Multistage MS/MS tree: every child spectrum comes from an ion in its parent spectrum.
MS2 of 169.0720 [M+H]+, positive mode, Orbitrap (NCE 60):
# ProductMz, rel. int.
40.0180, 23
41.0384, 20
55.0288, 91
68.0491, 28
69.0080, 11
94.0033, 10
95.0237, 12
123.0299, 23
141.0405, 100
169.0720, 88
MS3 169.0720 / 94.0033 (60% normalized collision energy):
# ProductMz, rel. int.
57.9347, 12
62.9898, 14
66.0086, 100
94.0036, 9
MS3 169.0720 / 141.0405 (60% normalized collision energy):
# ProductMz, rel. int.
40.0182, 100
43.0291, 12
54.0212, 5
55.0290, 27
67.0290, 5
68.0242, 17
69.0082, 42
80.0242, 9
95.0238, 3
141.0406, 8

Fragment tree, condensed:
C6H9N4O2+, minus C3H9NO gives C3N3O+
C6H9N4O2+, minus C2H4 gives C4H5N4O2+
Assigned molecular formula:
C6H8N4O2
Compound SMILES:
O=C(O)C1=NC2=NCCCN2N1
Title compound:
4H,5H,6H,7H-[1,2,4]triazolo[1,5-a]pyrimidine-2-carboxylic acid
